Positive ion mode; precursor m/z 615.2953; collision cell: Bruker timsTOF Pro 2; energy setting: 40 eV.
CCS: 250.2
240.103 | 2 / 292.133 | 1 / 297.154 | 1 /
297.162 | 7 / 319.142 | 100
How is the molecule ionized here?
[2M+Na]+
Proposed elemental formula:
C18H20N2O2
Fragmentation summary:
319.142 C18H20N2NaO2+
Chemical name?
4-{[(4-methoxyphenyl)methyl]amino}-N-(prop-2-en-1-yl)benzamide
SMILES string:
c1(NCc2ccc(OC)cc2)ccc(C(=O)NCC=C)cc1
